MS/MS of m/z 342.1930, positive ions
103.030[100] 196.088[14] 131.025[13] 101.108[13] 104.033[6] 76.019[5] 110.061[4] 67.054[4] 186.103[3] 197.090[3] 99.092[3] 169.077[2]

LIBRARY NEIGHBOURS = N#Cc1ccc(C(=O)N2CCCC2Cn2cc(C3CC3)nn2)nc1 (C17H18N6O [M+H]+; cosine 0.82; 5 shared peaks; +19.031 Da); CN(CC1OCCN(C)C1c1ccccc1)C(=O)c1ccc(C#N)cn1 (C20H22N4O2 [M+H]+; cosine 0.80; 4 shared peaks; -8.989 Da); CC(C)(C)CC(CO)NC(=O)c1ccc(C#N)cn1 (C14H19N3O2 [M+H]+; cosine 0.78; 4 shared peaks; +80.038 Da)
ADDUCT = [M+H]+
FORMULA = C18H23N5O2
FRAGMENTS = 196.088 C12H10N3+, 131.025 C7H3N2O+, 103.030 C6H3N2+, 101.108 C5H13N2+, 76.019 C5H2N+
GROUPS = amide, tertiary amine, nitrile, pyridine, piperazine
SMILES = C(=O)(NC1(C(=O)N2CCN(C)CC2)CCCC1)c1ccc(C#N)cn1
INSTRUMENT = Bruker timsTOF Pro 2
COLLISION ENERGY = 60 eV
CCS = 184.7
